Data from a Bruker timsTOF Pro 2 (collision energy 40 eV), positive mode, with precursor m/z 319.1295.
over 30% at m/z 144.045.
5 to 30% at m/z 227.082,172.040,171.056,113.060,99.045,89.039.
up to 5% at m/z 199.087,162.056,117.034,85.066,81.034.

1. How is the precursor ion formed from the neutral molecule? [M+H]+
2. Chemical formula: C16H18N2O5
3. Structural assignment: COCC(C)(CC(=O)O)NC(=O)c1cc2ccccc2c(=O)[nH]1
